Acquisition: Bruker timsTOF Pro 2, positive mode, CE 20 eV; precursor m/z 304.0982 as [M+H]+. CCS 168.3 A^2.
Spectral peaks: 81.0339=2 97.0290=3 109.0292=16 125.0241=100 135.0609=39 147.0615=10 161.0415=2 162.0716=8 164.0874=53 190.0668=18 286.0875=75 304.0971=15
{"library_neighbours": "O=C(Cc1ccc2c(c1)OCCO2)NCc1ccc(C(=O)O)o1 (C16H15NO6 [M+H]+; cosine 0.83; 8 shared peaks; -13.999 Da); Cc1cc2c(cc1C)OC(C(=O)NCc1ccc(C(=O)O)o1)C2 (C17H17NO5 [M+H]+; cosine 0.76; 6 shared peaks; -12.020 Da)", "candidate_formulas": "C16H14FNO4 (+0.8 ppm), C14H16F3NOS (+1.5 ppm), C11H15ClFN5O2 (+3.6 ppm), C6H16Cl2FN9 (+6.4 ppm), C10H23Cl2N3OS (-9.8 ppm); 52 CHNOPSFCl formulas within 10 ppm", "formula": "C16H14FNO4", "smiles": "O=C(O)c1ccc(CNC(=O)C2CCc3cc(F)ccc32)o1"}
